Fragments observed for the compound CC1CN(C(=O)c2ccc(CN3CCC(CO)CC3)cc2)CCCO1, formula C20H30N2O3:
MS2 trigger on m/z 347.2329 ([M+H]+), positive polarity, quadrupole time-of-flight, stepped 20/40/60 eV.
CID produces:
```
(91.054 | 0.74) [C7H7+]
(105.034 | 0.05) [C7H5O+]
(112.076 | 0.06) [C6H10NO+]
(114.091 | 0.11) [C6H12NO+]
(119.049 | 0.05) [C8H7O+]
(176.107 | 0.05) [C11H14NO+]
(204.138 | 0.05) [C13H18NO+]
(232.133 | 0.30) [C14H18NO2+]
(347.234 | 1.00) [C20H31N2O3+]
```
CCS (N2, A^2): 195.7
